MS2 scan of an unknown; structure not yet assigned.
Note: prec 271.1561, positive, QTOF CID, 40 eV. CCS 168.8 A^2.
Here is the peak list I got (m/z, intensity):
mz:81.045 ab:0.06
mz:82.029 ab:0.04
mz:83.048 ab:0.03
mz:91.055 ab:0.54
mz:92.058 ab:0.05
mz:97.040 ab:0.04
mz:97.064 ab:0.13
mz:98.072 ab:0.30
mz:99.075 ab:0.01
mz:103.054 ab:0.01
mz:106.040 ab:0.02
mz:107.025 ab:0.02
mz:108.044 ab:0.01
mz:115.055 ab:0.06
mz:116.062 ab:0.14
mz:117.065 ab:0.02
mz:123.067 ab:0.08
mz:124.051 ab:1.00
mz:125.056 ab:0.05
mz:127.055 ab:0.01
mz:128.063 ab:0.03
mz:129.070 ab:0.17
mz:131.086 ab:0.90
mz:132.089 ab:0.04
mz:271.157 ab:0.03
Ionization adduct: [M+H]+. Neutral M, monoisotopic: 270.1481. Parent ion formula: C15H19N4O+. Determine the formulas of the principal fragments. 131.086 C10H11+; 129.070 C10H9+; 124.051 C5H6N3O+; 98.072 C4H8N3+; 91.055 C7H7+. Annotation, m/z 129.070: C10H9+. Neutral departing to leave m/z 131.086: C5H8N4O. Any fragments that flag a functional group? 91.055 = benzyl/tropylium. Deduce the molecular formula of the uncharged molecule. C15H18N4O. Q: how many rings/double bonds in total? 9. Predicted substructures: amide; aniline nitrogen; benzene ring; pyrazole. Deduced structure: Cn1ncc(C(=O)NCC2CCc3ccccc32)c1N.
